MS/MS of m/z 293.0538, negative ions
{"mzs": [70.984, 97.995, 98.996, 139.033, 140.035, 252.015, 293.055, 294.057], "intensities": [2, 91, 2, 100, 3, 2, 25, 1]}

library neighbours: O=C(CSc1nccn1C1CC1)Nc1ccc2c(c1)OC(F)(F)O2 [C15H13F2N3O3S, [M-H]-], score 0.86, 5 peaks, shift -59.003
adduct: [M-H]-
candidate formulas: C12H14N4OS2 (+0.6 ppm), C11H18O5S2 (+5.1 ppm), C14H12F2N2OS (-9.4 ppm); 59 CHNOPSFCl formulas within 10 ppm
formula: C12H14N4OS2
precursor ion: C12H13N4OS2-
fragments: 139.033 C6H7N2S-, 97.995 C3H2N2S-
smiles: CC(=O)Nc1nc(CSc2nccn2C2CC2)cs1
instrument: Bruker timsTOF Pro 2
collision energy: 20/40/60 eV combined
ccs: 163.1
